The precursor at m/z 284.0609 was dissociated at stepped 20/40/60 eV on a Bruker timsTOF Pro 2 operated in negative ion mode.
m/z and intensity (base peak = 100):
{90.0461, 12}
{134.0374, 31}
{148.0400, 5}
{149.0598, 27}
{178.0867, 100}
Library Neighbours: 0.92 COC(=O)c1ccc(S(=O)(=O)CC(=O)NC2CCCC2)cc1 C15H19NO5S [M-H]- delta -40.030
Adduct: [M-H]-
Neutral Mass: 285.0671
Formula: C12H15NO5S
Fragments: 134.0374 C8H6O2-; 90.0461 C7H6-
Smiles: CCNC(=O)CS(=O)(=O)c1ccc(C(=O)OC)cc1
Name: methyl 4-[(ethylcarbamoyl)methanesulfonyl]benzoate
